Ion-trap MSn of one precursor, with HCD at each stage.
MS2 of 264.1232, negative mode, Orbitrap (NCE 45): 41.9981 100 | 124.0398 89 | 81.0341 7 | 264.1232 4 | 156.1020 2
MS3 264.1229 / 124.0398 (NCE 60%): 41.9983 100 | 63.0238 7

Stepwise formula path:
C14H18NO4-, minus C8H12O2 gives C6H6NO2-
Adduct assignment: [M-H]-. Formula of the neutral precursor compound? C14H19NO4. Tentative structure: Cc1occc1C(=O)NC1CCCCCC1C(=O)O.
